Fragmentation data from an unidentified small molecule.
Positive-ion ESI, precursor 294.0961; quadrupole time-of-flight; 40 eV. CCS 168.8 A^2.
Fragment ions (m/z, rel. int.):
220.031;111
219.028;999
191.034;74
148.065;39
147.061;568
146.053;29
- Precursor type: [M+H]+
- Monoisotopic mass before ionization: 293.0886
- Parent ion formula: C15H17FNO2S+
- Which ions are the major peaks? 219.028 C12H8FOS+; 191.034 C11H8FS+
- What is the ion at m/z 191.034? C11H8FS+
- Mass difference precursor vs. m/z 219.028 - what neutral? C3H9NO
- Which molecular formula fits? C15H16FNO2S
- Rings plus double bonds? 8
- Substructures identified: amide; alcohol; benzene ring; thiophene; aryl fluoride
- Compound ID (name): 5-(4-fluorophenyl)-N-(2-hydroxyethyl)-N,4-dimethylthiophene-2-carboxamide
- Compound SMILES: Fc1ccc(-c2sc(C(=O)N(C)CCO)cc2C)cc1
